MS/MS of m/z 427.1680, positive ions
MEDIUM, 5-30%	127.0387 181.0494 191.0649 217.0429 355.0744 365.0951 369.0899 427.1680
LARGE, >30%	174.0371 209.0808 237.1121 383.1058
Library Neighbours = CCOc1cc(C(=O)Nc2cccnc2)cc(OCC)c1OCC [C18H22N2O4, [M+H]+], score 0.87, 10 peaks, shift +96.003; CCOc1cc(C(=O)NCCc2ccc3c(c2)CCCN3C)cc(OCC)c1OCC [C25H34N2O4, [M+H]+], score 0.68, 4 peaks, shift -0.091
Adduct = [M+H]+
Candidate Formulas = C13H30ClF2N4O5P (-0.7 ppm), C26H23ClN4 (-0.9 ppm), C23H26N2O4S (-1.4 ppm), C24H27O5P (+2.6 ppm), C12H29ClF2N6O4S (-4.8 ppm); 96 CHNOPSFCl formulas within 5 ppm
Formula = C23H26N2O4S
Groups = amide; benzene ring; pyridine; thiophene
Smiles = CCOc1cc(C(=O)NCc2cncc(-c3ccsc3)c2)cc(OCC)c1OCC
Instrument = Orbitrap ID-X
Collision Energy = 45% (normalized)
